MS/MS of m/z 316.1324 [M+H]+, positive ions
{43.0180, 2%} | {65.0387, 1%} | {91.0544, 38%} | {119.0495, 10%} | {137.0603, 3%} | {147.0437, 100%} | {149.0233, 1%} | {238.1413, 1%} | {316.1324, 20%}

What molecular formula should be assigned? C21H17NO2
What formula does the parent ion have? C21H18NO2+
Can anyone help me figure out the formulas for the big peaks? 119.0495 C8H7O+, 91.0544 C7H7+
What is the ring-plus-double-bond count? 14
SMILES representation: CC(=O)c1ccc(C(=O)Nc2ccccc2-c2ccccc2)cc1
Which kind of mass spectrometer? Orbitrap ID-X
Which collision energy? NCE 20/30/60 merged
